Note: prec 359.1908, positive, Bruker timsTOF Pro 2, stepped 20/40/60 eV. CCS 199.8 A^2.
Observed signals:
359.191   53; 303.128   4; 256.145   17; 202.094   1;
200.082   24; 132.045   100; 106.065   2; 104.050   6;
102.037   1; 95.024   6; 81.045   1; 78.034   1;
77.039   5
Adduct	[M+H]+
Formula	C19H26N4OS
Smiles	CC(C)(C)n1cc(C(=O)Nc2cccc(CN3CCSCC3)c2)cn1
